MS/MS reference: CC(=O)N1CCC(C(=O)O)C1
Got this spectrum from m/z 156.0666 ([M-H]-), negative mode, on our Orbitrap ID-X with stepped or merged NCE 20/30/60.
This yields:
156.0662 547 C7H10NO3-
114.0556 738 C5H8NO2-
112.0764 342 C6H10NO-
58.0293 999 C2H4NO-
41.9981 326 CNO-
